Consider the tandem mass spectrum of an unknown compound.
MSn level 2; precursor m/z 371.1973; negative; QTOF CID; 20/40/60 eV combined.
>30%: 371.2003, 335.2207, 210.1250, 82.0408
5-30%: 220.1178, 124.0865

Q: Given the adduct [M+Cl]-, what is the neutral mass? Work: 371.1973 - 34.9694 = 336.2279 Da.
Taking C16H28N6O2 from the 20 candidates at 10 ppm (+1.6 ppm error, RDBE 6).
Main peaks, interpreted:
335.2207 C16H27N6O2-, loss of hydrogen chloride (ClH)
210.1250 C10H16N3O2-, loss of C6H12ClN3
124.0865 C6H10N3-, loss of C10H18ClN3O2
82.0408 C3H4N3-, loss of C13H24ClN3O2
The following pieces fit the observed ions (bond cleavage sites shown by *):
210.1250 *C(=O)NCCCN1CCC(C(N)=O)CC1
124.0865 *Nc1ccnn1C(C)C
82.0408 *Nc1ccnn1*
Hence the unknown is CC(C)n1nccc1NC(=O)NCCCN1CCC(C(N)=O)CC1, corresponding to C16H28N6O2.
